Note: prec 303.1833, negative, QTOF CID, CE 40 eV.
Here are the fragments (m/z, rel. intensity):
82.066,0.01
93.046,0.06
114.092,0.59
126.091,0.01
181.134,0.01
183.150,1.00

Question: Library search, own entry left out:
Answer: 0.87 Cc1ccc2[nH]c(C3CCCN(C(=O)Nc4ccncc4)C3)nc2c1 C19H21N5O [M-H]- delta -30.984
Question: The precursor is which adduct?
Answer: [M-H]-
Question: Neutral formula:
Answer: C16H24N4O2
Question: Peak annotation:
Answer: 183.150 C10H19N2O-, 114.092 C6H12NO-, 93.046 C5H5N2-
Question: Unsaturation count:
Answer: 7
Question: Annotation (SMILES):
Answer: CC(C)CNC(=O)C1CCCN(C(=O)Nc2ccncc2)C1
